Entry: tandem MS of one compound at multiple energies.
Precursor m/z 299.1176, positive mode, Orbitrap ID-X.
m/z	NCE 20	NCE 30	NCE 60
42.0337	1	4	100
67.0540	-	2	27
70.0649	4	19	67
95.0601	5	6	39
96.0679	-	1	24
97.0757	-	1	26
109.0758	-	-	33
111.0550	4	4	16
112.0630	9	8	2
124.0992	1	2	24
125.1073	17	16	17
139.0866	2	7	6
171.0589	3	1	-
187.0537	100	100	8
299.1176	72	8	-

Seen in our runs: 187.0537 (C7H11N2O2S+) tops the low-energy scan, 42.0337 (C2H4N+) tops the high-energy scan.
What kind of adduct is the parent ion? [M+H]+. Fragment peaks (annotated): 187.0537 C7H11N2O2S+; 125.1073 C7H13N2+; 124.0992 C7H12N2+; 111.0550 C5H7N2O+; 109.0758 C6H9N2+; 97.0757 C5H9N2+; 96.0679 C5H8N2+; 95.0601 C5H7N2+. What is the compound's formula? C12H18N4O3S. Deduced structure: CCn1nc(C)c(S(=O)(=O)NCCc2cnoc2)c1C.
